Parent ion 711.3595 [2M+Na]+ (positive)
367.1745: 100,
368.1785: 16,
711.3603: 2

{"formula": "C18H24N4O3", "instrument": "Bruker timsTOF Pro 2", "collision_energy": "20 eV", "ccs": "273.3"}
